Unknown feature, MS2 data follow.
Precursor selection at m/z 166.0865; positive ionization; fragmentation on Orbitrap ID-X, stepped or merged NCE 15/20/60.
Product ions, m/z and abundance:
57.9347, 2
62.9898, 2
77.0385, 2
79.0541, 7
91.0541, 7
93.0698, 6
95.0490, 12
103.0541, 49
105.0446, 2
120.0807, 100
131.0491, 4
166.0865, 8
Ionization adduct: [M+H]+. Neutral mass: 165.0790. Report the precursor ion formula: C9H12NO2+. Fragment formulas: 131.0491 C9H7O+; 120.0807 C8H10N+; 103.0541 C8H7+; 93.0698 C7H9+; 91.0541 C7H7+; 79.0541 C6H7+. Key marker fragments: 120.0807 = phenylalanine immonium; 91.0541 = benzyl/tropylium; 77.0385 = phenyl. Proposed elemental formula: C9H11NO2. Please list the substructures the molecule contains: carboxylic acid; primary amine; benzene ring. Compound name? phenylalanine. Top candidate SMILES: C(N)(Cc1ccccc1)C(=O)O. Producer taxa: Caenorhabditis elegans, Escherichia coli, Atractylodes lancea, Atractylodes japonica and 25 more.
